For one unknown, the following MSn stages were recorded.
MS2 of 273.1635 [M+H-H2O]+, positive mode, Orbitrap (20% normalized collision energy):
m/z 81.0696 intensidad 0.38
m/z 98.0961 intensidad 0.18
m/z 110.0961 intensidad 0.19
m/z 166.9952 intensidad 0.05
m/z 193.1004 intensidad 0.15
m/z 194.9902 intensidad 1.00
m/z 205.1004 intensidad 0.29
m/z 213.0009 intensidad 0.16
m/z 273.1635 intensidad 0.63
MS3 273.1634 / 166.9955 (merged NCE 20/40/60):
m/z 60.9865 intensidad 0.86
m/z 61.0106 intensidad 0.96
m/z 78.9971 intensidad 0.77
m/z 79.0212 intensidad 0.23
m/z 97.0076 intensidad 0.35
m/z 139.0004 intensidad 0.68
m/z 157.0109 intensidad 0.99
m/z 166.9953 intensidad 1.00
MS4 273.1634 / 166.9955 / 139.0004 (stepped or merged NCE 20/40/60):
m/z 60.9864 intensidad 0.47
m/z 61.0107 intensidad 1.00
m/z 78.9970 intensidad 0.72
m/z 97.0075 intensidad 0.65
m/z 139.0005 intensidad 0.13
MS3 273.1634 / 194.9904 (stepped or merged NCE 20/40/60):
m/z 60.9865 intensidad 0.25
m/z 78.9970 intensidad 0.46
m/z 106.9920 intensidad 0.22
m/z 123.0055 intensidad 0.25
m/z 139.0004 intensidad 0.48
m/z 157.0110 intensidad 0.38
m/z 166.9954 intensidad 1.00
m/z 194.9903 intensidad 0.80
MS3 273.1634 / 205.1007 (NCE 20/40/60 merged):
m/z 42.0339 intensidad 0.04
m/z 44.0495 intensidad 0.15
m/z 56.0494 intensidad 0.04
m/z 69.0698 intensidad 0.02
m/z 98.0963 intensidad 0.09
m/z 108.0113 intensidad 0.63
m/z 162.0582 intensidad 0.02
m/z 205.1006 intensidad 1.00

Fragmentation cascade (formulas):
C13H25N2O2S+, minus C5H8 gives C8H17N2O2S+
Formula	C13H26N2O3S
Smiles	CC1CCN(S(=O)(=O)N(C)CC2(O)CCCC2)CC1
